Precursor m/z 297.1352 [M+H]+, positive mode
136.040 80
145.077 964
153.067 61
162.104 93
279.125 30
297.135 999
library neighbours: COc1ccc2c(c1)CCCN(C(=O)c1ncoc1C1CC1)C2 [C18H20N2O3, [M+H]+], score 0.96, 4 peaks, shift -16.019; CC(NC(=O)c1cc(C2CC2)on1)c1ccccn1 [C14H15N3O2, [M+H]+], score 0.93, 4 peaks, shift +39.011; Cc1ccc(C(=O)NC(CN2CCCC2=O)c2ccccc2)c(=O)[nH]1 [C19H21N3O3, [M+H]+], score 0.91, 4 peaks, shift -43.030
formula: C16H16N4O2
fragments: 162.104 C9H12N3+; 153.067 C7H9N2O2+; 145.077 C9H9N2+; 136.040 C7H6NO2+
smiles: Cc1ccc(C(=O)NCCc2nc3ccccc3[nH]2)c(=O)[nH]1
instrument: Bruker timsTOF Pro 2
collision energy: 20 eV
ccs: 171.4
